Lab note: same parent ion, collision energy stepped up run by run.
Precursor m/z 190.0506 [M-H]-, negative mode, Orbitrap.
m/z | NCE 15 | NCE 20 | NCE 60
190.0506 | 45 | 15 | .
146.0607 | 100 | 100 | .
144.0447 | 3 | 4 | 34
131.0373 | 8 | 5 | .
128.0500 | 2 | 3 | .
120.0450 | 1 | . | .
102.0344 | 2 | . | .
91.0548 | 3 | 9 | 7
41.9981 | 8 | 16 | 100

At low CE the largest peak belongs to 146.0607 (C9H8NO-); by high CE, 41.9981 (CNO-) is largest.
{"fragments": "146.0607 C9H8NO-, 41.9981 CNO-", "formula": "C10H9NO3", "smiles": "c1cccc2c1CN(CC(=O)O)C2=O"}
